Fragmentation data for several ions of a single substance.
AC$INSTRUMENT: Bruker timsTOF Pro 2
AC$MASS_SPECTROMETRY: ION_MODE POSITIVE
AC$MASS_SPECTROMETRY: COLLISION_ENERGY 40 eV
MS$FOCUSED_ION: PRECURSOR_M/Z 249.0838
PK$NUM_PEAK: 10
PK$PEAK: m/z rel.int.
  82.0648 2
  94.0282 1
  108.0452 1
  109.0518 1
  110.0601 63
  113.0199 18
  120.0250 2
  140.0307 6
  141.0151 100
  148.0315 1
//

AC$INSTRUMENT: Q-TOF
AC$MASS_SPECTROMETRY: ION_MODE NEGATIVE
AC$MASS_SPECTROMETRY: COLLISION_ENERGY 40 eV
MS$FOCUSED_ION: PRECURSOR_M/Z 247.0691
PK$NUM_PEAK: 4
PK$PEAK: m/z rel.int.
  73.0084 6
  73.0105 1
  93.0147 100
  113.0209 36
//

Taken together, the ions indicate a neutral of 248.0765 from 249.0838 as [M+H]+; 248.0764 from 247.0691 as [M-H]-.
{"formula": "C13H10F2N2O", "fragments": "from the [M+H]+ precursor, 141.0151 C7H3F2O+, 140.0307 C7H4F2N+, 113.0199 C6H3F2+", "smiles": "Cc1cnccc1NC(=O)c1c(F)cccc1F"}
